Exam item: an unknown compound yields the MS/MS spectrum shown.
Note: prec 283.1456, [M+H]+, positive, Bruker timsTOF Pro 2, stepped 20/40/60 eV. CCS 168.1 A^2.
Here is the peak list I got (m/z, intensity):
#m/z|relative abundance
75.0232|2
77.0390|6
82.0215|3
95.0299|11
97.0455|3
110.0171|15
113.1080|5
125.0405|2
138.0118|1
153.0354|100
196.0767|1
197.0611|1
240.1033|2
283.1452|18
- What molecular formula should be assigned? C14H19FN2O3
- Tentative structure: c1cc(C(=O)N2CCN(CCO)CC2)c(F)cc1OC
- What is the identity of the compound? 2-[4-(2-fluoro-4-methoxybenzoyl)piperazin-1-yl]ethan-1-ol
